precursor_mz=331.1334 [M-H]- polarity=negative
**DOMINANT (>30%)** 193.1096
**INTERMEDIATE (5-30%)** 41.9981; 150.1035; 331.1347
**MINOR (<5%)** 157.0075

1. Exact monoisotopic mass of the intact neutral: 332.1404
2. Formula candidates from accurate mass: C9H23Cl2FN8 (0.0 ppm), C17H21ClN4O (+0.9 ppm), C20H22F2S (-1.1 ppm), C17H23F3OS (-4.5 ppm), C12H21ClF4N4 (+4.8 ppm); 28 CHNOPSFCl formulas within 5 ppm
3. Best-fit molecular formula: C17H21ClN4O
4. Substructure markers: 41.9981 = cyanate
5. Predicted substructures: amide, tertiary amine, benzene ring, pyrrolidine, pyrazole, aryl chloride
6. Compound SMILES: CN1CCCC1c1cc(C(=O)NCCc2ccc(Cl)cc2)n[nH]1
7. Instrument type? Orbitrap ID-X
8. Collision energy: NCE 30
